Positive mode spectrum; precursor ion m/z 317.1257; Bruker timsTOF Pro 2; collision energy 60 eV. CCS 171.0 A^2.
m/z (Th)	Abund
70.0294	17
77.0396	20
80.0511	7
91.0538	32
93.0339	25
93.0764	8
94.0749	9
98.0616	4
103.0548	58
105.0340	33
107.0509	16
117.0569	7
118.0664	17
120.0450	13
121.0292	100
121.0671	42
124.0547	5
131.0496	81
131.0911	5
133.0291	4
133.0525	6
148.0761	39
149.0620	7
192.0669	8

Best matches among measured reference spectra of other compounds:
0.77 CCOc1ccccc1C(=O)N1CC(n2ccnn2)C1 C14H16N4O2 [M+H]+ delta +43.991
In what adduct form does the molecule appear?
[M+H]+
Composition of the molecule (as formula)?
C15H16N4O4
Write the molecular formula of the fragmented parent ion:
C15H17N4O4+
rdbe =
10
Resolved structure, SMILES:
O=C(O)C1c2ccccc2OCCN1C(=O)CCn1ccnn1
